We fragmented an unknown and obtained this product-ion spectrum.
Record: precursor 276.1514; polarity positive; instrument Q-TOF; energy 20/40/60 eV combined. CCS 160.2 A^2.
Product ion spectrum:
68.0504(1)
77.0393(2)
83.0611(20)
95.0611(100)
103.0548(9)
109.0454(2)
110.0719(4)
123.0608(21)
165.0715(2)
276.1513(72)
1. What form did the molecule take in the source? [M+H]+
2. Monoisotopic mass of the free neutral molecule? 275.1434
3. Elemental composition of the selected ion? C15H19FN3O+
4. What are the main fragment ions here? 123.0608 C8H8F+, 83.0611 C4H7N2+
5. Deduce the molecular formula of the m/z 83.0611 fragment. C4H7N2+
6. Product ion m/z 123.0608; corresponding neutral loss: C7H11N3O
7. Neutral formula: C15H18FN3O
8. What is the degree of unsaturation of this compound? 8
9. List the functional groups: amide, benzene ring, pyrazole, aryl fluoride
10. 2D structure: CC(CC(=O)NCc1ccnn1C)c1ccc(F)cc1
